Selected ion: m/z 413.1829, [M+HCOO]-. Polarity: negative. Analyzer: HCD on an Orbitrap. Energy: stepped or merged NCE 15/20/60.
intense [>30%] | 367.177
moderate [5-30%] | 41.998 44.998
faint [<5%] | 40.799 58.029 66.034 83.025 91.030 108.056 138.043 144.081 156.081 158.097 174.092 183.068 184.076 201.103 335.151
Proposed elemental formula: C20H24N4O3. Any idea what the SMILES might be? CCc1cccc2c(CC(=O)N3CC(OC)CC3c3nnc(C)o3)c[nH]c12.
